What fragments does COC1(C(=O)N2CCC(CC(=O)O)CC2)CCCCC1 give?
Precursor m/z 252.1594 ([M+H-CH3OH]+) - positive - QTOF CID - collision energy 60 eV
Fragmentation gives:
Tall:
77.039 [C6H5+], 79.054 [C6H7+], 81.070 [C6H9+]
Medium:
65.038 [C5H5+], 67.054 [C5H7+], 82.065 [C5H8N+], 85.065 [C5H9O+]
Short:
66.046 [C5H6+], 80.049 [C5H6N+], 95.049 [C6H7O+], 109.066 [C7H9O+], 124.076 [C7H10NO+]
CCS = 160.6
